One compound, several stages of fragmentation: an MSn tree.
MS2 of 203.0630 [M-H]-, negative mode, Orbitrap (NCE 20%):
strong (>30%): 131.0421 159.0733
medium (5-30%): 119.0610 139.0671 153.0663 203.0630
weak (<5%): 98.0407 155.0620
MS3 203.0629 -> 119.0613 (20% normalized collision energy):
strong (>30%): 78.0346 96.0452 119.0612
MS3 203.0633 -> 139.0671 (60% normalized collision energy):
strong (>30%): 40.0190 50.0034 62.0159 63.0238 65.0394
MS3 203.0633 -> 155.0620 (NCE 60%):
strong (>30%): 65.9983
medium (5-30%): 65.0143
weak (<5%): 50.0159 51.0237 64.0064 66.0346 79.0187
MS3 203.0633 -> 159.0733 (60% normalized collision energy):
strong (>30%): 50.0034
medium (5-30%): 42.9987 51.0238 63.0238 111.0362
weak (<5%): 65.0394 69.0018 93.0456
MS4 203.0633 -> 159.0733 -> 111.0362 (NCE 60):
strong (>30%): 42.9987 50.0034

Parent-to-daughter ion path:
C8H9F2N2O2- -(CH2F2O2)-> C7H7N2-
C8H9F2N2O2- -(CHFO2)-> C7H8FN2-
C8H9F2N2O2- -(CHFO)-> C7H8FN2O-
C8H9F2N2O2- -(CO2)-> C7H9F2N2- -(C2H5F)-> C5H4FN2-
{"formula": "C8H10F2N2O2", "smiles": "n1(CC)nc(C)c(C(=O)O)c1C(F)F"}
